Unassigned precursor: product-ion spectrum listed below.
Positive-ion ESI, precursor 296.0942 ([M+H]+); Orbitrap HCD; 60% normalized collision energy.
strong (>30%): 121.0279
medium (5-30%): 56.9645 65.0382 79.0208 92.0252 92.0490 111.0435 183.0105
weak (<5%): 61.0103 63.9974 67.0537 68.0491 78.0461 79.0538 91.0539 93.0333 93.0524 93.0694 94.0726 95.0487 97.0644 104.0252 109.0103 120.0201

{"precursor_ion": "C14H18NO4S+", "formula": "C14H17NO4S", "groups": "amide; benzene ring; morpholine", "smiles": "CS(=O)(=O)c1ccc(C(=O)N2CCOCC23CC3)cc1"}
